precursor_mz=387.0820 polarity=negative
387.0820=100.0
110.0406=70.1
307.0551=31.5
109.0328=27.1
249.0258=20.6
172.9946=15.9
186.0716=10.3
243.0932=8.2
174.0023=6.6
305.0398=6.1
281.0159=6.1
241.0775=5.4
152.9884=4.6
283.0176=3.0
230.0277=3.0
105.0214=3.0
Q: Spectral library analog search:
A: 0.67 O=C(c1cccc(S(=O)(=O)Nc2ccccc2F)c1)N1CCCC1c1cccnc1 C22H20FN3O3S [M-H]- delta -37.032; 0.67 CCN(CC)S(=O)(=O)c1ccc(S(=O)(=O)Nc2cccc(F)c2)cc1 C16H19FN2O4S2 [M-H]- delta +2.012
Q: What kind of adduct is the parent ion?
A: [M-H]-
Q: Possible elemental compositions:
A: C19H17FN2O4S (-0.1 ppm), C19H23ClF2S2 (-1.3 ppm), C18H22ClFO4S (-4.8 ppm), C11H16ClF3N6O4 (+4.9 ppm); 99 CHNOPSFCl formulas within 5 ppm
Q: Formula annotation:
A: C19H17FN2O4S
Q: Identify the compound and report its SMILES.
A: CN(Cc1ccco1)C(=O)c1cccc(S(=O)(=O)Nc2ccccc2F)c1
Q: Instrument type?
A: Orbitrap ID-X
Q: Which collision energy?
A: stepped or merged NCE 20/45/60
